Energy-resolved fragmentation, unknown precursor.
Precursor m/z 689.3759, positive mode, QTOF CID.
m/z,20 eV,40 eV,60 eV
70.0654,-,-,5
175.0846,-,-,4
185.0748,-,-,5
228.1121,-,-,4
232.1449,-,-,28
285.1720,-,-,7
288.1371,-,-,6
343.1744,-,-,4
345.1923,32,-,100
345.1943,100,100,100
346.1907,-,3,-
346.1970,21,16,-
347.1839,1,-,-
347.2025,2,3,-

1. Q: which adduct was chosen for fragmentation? [2M+H]+
2. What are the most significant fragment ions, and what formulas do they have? 345.1923 C18H25N4O3+; 232.1449 C13H18N3O+
3. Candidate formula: C18H24N4O3
4. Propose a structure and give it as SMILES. COCc1cc(C(=O)Nc2cc(C)cc(N3CCN(C)CC3)c2)no1
